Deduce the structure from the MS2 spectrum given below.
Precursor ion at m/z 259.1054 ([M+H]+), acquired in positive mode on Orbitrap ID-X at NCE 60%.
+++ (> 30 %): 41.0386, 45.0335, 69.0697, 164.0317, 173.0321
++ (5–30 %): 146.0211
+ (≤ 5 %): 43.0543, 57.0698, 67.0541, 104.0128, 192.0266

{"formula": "C12H13F3N2O", "smiles": "CC(C)C1COC(c2ccc(C(F)(F)F)cn2)=N1"}
